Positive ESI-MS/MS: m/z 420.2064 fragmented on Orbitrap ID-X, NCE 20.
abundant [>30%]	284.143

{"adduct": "[M+H]+", "neutral_mass": "419.1991", "candidate_formulas": "C20H29N5O3S (0.0 ppm), C20H35ClNO4P (-0.2 ppm), C17H36ClFNO5P (-3.0 ppm); 53 CHNOPSFCl formulas within 5 ppm", "formula": "C20H29N5O3S", "precursor_ion": "C20H30N5O3S+", "fragments": "284.143 C13H22N3O2S+", "smiles": "CC(C)c1nc(S(=O)(=O)N2CCC(COc3cc4c(nn3)CCC4)CC2)cn1C"}
